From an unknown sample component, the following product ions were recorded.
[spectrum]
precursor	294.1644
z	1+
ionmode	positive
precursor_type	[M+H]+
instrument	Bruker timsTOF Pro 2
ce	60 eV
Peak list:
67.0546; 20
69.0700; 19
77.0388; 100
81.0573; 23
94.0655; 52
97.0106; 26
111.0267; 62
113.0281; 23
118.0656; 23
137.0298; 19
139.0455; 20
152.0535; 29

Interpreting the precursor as [M+H]+ gives M = 294.1644 - 1.0073, i.e. 293.1571 Da.
Mass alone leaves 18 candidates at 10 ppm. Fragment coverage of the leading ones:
C12H24FN3O2S -0.7 ppm, 59%
C15H23N3OS +3.2 ppm, 94%
C17H21F2NO -6.8 ppm, 62%
C12H21F2N3O3 +6.9 ppm, 71%
C8H20FN9S +8.5 ppm, 94%
Fragment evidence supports C15H23N3OS and C8H20FN9S equally; accepted formula C15H23N3OS at +3.2 ppm with RDBE 6.
So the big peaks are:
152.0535 C8H10NS+, loss of C7H14N2O
139.0455 C7H9NS+, loss of C8H15N2O
113.0281 C5H7NS+, loss of C10H17N2O
111.0267 C6H7S+, loss of C9H17N3O
97.0106 C5H5S+, loss of C10H19N3O
94.0655 C6H8N+, loss of C9H16N2OS
81.0573 C5H7N+, loss of C10H17N2OS
69.0700 C5H9+, loss of C10H15N3OS
67.0546 C5H7+, loss of C10H17N3OS
Record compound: N-cyclopentyl-N-methyl-2-(2-methyl-1,3-thiazol-4-yl)pyrrolidine-1-carboxamide [C15H23N3OS] Cc1nc(C2CCCN2C(=O)N(C)C2CCCC2)cs1
